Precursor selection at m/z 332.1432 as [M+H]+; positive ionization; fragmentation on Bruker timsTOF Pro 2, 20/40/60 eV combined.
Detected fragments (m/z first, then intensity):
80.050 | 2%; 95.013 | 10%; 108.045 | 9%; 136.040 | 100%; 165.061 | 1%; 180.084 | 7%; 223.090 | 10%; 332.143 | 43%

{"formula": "C17H21N3O2S", "smiles": "CCc1csc(C2CCCN(C(=O)c3ccc(=O)n(C)c3)C2)n1"}
